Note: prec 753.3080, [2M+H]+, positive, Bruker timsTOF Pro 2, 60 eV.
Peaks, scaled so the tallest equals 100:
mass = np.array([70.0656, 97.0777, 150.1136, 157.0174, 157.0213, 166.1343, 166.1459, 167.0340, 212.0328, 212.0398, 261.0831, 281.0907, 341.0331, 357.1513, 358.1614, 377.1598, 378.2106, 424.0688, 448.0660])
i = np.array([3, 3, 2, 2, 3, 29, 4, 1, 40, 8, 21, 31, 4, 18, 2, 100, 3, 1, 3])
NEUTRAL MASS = 376.1511
FORMULA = C19H19F3N4O
SMILES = Cc1nn(C)cc1C1CCCN1C(=O)c1cc2ccc(C(F)(F)F)cc2[nH]1
